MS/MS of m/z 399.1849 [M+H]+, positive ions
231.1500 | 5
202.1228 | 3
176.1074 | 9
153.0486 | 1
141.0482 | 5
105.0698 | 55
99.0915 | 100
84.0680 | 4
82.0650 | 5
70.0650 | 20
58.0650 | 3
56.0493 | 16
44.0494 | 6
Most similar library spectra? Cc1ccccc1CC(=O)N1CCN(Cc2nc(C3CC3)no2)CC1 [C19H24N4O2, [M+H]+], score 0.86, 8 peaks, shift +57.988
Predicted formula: C21H26N4O2S
Report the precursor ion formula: C21H27N4O2S+
Product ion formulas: 176.1074 C11H14NO+, 105.0698 C8H9+, 99.0915 C5H11N2+, 70.0650 C4H8N+, 56.0493 C3H6N+
Which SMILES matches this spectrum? Cc1ccc(CC(=O)N2CCN(CC(=O)Nc3nc4c(s3)CCC4)CC2)cc1
Instrument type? Orbitrap ID-X
Which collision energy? NCE 60%
